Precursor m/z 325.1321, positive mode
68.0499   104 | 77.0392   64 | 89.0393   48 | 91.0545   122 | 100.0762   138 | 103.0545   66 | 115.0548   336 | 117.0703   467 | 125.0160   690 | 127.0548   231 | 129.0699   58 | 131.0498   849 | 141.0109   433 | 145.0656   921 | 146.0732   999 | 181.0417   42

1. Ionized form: [M+H]+
2. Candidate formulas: C16H21ClN2O3 (+2.3 ppm), C8H19F3N4O6 (-2.6 ppm), C15H26Cl2O3 (-3.3 ppm), C11H19ClF2N6O (-8.9 ppm), C9H20N6O5S (+10.0 ppm); 49 CHNOPSFCl formulas within 10 ppm
3. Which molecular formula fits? C16H21ClN2O3
4. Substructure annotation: amide; methoxy; secondary amine; benzene ring; pyrrolidine; aryl chloride
5. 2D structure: COC1CNC(C(=O)NC2CCCOc3c(Cl)cccc32)C1
6. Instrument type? Bruker timsTOF Pro 2
7. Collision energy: 60 eV
8. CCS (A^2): 180.1
